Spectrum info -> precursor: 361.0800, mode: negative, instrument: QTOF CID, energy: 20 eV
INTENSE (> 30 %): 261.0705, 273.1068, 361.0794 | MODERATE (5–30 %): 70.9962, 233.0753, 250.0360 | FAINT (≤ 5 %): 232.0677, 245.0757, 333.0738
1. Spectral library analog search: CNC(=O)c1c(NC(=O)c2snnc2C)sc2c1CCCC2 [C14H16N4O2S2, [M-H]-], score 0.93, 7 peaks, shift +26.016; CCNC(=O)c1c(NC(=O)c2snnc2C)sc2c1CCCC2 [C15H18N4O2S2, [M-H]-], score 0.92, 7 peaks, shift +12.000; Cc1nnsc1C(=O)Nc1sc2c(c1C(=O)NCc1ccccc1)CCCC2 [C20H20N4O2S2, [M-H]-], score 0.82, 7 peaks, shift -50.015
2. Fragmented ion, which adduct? [M-H]-
3. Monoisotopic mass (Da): 362.0871
4. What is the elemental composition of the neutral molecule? C16H18N4O2S2
5. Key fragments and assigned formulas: 261.0705 C13H13N2O2S-, 233.0753 C12H13N2OS-, 232.0677 C12H12N2OS-
6. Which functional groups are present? amide; thiophene
7. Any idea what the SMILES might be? C=CCNC(=O)c1c(NC(=O)c2snnc2C)sc2c1CCCC2
